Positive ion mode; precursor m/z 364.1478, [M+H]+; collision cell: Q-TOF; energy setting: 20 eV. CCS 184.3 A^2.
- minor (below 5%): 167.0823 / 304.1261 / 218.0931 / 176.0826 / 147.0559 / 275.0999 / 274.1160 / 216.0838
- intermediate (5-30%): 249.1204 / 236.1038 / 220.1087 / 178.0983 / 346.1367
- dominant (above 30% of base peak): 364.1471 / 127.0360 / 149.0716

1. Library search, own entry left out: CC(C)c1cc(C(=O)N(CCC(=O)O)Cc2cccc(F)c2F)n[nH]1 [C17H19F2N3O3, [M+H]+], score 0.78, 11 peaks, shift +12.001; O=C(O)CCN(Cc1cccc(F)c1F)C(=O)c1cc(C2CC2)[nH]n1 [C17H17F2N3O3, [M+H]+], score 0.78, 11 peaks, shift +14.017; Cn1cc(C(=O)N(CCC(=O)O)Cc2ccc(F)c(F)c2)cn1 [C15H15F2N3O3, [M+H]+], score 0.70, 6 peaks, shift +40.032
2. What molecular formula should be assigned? C18H19F2N3O3
3. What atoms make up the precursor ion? C18H20F2N3O3+
4. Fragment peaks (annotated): 346.1367 C18H18F2N3O2+, 236.1038 C11H14N3O3+, 127.0360 C7H5F2+
5. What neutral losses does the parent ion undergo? H2O (water) to 346.1367
6. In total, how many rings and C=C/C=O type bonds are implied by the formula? 10
7. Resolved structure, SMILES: O=C(O)CCN(Cc1ccc(F)c(F)c1)C(=O)c1n[nH]c2c1CCCC2
